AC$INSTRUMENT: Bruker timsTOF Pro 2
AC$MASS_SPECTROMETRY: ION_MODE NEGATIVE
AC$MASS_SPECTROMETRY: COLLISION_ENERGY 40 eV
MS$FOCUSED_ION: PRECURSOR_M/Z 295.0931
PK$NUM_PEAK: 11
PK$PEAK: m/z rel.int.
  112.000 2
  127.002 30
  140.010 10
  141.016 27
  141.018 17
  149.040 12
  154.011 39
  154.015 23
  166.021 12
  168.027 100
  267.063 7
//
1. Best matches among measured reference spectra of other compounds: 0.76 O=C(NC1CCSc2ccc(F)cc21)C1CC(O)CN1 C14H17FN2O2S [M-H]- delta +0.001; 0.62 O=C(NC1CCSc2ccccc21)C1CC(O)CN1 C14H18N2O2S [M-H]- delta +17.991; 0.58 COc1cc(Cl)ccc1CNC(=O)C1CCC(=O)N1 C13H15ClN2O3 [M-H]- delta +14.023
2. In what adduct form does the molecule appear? [M-H]-
3. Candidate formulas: C14H17FN2O2S (+3.0 ppm), C12H19F2O4P (+5.0 ppm), C9H12N8O4 (+7.5 ppm); 41 CHNOPSFCl formulas within 10 ppm
4. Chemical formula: C14H17FN2O2S
5. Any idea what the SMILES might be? c12cccc(F)c1SCCC2NC(=O)C1CC(O)CN1
